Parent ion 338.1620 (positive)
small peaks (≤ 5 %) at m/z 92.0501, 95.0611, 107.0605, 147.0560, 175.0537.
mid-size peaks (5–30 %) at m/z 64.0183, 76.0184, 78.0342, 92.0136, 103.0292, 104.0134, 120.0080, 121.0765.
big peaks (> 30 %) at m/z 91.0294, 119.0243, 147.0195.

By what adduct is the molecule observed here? [M+H]+. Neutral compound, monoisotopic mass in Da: 337.1539. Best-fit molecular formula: C18H19N5O2. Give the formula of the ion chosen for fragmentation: C18H20N5O2+. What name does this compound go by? 1-{3-ethyl-[1,2]oxazolo[5,4-b]pyridine-5-carbonyl}-4-(pyridin-2-yl)piperazine. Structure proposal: CCc1noc2ncc(C(=O)N3CCN(c4ccccn4)CC3)cc12. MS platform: Bruker timsTOF Pro 2. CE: 60 eV. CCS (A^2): 186.1.
